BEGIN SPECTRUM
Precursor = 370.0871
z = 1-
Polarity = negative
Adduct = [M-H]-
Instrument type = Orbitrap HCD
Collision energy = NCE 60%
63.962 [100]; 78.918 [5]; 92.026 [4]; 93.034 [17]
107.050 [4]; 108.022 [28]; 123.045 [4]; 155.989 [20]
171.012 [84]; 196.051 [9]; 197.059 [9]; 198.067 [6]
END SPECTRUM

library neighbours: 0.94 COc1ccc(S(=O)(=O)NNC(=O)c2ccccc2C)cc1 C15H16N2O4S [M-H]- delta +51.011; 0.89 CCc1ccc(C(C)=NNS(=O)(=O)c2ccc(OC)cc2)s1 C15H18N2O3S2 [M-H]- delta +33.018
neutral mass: 371.0940
candidate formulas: C18H17N3O4S (+1.1 ppm), C9H21Cl2F2N5O4 (+1.4 ppm), C20H19Cl2N3 (-3.3 ppm), C13H17F4N3O3S (+4.6 ppm); 62 CHNOPSFCl formulas within 5 ppm
formula: C18H17N3O4S
precursor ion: C18H16N3O4S-
rdbe: 12
class: Benzenoids > Benzene and substituted derivatives > Benzenesulfonamides
smiles: COc1ccc(S(=O)(=O)Nc2cccnc2Nc2ccc(O)cc2)cc1
